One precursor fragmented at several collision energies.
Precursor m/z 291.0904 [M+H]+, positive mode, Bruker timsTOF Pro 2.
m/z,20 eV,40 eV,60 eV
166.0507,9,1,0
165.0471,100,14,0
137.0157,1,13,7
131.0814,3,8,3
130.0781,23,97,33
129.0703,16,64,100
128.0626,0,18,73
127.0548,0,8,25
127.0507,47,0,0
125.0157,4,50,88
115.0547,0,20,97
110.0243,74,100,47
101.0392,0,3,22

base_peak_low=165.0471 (C10H10Cl+); base_peak_high=129.0703 (C10H9+)
1. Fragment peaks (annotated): 165.0471 C10H10Cl+; 137.0157 C8H6Cl+; 130.0781 C10H10+; 129.0703 C10H9+; 128.0626 C10H8+; 127.0548 C10H7+; 127.0507 C5H7N2O2+; 125.0157 C7H6Cl+
2. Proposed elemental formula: C15H15ClN2O2
3. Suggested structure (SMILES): Cc1ocnc1C(=O)NCC1(c2ccccc2Cl)CC1
